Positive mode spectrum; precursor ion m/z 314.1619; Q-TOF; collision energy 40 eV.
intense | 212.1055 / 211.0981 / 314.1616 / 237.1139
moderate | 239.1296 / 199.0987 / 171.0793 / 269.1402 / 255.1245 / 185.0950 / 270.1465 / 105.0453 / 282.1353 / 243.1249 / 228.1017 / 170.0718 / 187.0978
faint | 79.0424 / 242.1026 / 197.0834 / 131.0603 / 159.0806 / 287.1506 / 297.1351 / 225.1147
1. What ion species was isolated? [M+H]+
2. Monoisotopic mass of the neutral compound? 313.1539
3. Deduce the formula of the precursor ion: C16H20N5O2+
4. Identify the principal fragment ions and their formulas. 269.1402 C15H17N4O+; 239.1296 C14H15N4+; 237.1139 C14H13N4+; 211.0981 C12H11N4+; 199.0987 C11H11N4+
5. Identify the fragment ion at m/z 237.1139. C14H13N4+
6. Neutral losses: CH3NO (formamide (or NH3 + CO)) to 269.1402
7. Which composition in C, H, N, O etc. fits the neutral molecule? C16H19N5O2
8. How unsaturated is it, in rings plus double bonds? 10
9. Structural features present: amide, methoxy, aniline nitrogen, pyridine, pyrrolidine, pyrimidine
10. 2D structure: COC1CC(C(N)=O)N(c2cc(C)nc(-c3ccncc3)n2)C1
11. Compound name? (2S,4S)-4-methoxy-1-[6-methyl-2-(pyridin-4-yl)pyrimidin-4-yl]pyrrolidine-2-carboxamide
